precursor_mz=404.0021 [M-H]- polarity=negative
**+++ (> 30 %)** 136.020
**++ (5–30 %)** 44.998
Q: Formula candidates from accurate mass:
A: C16H8F5NO4S (-0.1 ppm), C19H5ClF5N3 (+0.4 ppm), C12H15F3NO5PS2 (+3.1 ppm); 110 CHNOPSFCl formulas within 5 ppm
Q: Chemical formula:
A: C16H8F5NO4S
Q: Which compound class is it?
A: Ethers
Q: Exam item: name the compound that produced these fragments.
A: HIF-2alpha-IN-1
Q: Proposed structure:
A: N#Cc1cc(F)cc(Oc2ccc3c(c2C(F)F)C(O)C(F)(F)S3(=O)=O)c1
Q: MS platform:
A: Orbitrap ID-X
Q: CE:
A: NCE 60
